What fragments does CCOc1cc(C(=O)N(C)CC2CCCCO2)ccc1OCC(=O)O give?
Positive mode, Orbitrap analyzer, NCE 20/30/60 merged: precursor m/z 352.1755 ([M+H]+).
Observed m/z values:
81.033:2 <C5H5O+>
121.028:3 <C7H5O2+>
136.015:3 <C7H4O3+>
137.023:37 <C7H5O3+>
149.023:6 <C8H5O3+>
165.055:20 <C9H9O3+>
177.018:6 <C9H5O4+>
195.029:12 <C9H7O5+>
223.060:100 <C11H11O5+>
352.175:16 <C18H26NO6+>
